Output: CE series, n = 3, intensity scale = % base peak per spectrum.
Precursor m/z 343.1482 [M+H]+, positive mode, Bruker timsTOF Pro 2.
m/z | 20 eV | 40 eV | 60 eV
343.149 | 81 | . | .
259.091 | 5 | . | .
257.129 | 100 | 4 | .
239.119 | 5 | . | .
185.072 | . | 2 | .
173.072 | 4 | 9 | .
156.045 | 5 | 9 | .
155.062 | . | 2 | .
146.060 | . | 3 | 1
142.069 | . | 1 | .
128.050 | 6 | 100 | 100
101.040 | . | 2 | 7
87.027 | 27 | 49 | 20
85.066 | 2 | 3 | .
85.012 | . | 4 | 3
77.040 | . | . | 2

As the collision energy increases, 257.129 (C15H17N2O2+) gives way to 128.050 (C9H6N+) as the dominant ion.
Exercise: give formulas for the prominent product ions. 257.129 C15H17N2O2+, 128.050 C9H6N+, 87.027 C4H7S+. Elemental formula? C19H22N2O2S. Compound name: N-[(oxolan-2-yl)methyl]-N-(thiolan-3-yl)quinoline-2-carboxamide. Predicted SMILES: O=C(c1ccc2ccccc2n1)N(CC1CCCO1)C1CCSC1.
